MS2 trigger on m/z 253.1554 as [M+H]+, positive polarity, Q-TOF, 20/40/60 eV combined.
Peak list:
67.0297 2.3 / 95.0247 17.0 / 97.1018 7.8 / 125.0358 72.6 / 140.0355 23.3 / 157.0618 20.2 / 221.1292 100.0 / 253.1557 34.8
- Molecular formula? C13H20N2O3
- Any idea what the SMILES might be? COCc1nocc1C(=O)NC1CCC(C)CC1
- Known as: 3-(methoxymethyl)-N-[(1r,4r)-4-methylcyclohexyl]-1,2-oxazole-4-carboxamide
